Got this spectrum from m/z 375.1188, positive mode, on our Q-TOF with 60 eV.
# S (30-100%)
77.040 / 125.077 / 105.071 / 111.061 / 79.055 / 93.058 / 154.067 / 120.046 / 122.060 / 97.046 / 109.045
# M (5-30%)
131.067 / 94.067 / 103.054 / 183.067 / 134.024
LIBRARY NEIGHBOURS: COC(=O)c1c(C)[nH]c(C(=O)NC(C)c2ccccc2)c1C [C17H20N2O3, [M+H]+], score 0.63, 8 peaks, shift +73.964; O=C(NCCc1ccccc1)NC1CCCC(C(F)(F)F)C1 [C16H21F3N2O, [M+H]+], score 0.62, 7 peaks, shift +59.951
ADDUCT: [M+H]+
NEUTRAL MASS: 374.1112
CANDIDATE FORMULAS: C16H20F2N2O4S (+0.9 ppm), C27H15FO (+2.2 ppm), C14H25F2O5PS (-3.5 ppm), C27H18S (-3.7 ppm), C17H27O3PS2 (-6.4 ppm); 138 CHNOPSFCl formulas within 10 ppm
FORMULA: C16H20F2N2O4S
SMILES: COc1ccc(S(N)(=O)=O)cc1NC(=O)CC12CCCCC1C2(F)F
